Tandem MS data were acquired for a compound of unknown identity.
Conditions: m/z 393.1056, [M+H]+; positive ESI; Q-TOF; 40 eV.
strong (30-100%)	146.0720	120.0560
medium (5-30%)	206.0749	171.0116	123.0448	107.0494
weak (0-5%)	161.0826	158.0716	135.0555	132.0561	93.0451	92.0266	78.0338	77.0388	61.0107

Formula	C17H20N4O3S2
Smiles	COc1ccc(S(=O)(=O)NC(CCSC)c2nnc3ccccn23)cc1
